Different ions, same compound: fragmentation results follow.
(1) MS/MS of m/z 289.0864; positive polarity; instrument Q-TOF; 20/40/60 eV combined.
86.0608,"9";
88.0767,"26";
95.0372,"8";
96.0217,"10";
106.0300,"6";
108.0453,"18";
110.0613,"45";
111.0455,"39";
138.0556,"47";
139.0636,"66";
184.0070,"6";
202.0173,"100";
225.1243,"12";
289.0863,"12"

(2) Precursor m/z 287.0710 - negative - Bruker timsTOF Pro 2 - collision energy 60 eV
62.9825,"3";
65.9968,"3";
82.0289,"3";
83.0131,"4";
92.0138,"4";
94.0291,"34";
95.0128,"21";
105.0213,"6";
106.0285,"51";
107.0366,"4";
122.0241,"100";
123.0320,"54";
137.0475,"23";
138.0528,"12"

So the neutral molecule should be 288.0791 from 289.0864 as [M+H]+; 288.0783 from 287.0710 as [M-H]-.
Predicted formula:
C11H16N2O5S
Major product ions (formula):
from the [M+H]+ precursor, 202.0173 C7H8NO4S+; 139.0636 C7H9NO2+; 138.0556 C7H8NO2+; 111.0455 C6H7O2+; 110.0613 C6H8NO+
Deduced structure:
COc1cc(O)cc(NS(=O)(=O)N2CCOCC2)c1
